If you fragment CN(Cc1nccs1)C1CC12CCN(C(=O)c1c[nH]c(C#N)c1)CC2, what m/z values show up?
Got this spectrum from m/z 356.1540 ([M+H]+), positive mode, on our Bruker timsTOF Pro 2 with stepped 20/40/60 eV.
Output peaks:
98.006 | 0.213
108.081 | 0.575
110.097 | 1.000
119.024 | 0.754
228.114 | 0.421
238.138 | 0.297
271.155 | 0.515
356.155 | 0.665
Ion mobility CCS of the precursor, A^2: 184.5
